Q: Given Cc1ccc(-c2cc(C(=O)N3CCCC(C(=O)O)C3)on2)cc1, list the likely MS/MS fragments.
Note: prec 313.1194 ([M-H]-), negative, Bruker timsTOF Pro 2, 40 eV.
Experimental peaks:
116.0503:100 156.0657:10 170.0826:14 172.0627:26 200.0592:26 223.0740:5
